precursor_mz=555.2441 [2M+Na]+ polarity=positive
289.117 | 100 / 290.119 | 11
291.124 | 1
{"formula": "C13H18N2O4", "instrument": "Bruker timsTOF Pro 2", "collision_energy": "40 eV", "ccs": "211.3"}
